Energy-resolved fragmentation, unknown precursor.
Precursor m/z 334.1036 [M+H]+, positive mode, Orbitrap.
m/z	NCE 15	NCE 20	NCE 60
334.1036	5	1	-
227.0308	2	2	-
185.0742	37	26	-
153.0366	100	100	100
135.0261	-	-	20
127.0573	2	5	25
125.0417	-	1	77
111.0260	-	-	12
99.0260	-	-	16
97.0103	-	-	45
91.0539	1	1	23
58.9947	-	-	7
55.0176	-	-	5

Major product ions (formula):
185.0742 C8H13N2OS+; 153.0366 C8H9OS+; 135.0261 C8H7S+; 127.0573 C7H11S+; 125.0417 C7H9S+; 111.0260 C6H7S+; 99.0260 C5H7S+; 97.0103 C5H5S+
Provide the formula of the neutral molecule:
C16H19N3OS2
Write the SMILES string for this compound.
CCc1c(C(=O)NNC(=S)NCc2ccccc2)csc1C
